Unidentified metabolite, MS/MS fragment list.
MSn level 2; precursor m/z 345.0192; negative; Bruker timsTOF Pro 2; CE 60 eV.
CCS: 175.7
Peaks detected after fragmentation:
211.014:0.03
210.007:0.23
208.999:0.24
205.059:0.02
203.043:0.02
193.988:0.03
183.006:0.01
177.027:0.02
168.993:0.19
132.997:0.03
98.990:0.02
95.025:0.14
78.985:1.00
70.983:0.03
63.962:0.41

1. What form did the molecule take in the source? [M-H]-
2. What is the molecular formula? C13H12F2N2O3S2
3. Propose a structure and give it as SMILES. CS(=O)(=O)CCC(=O)Nc1nc(-c2ccc(F)c(F)c2)cs1
